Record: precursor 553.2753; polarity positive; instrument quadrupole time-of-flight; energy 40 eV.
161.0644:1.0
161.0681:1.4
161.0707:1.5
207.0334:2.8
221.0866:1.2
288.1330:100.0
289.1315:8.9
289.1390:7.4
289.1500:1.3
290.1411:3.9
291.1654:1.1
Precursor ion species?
[2M+Na]+
Exact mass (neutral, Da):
265.1426
Molecular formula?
C13H19N3O3
Tentative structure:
COc1ccc(NC(=O)NCC2CCCO2)c(C)n1
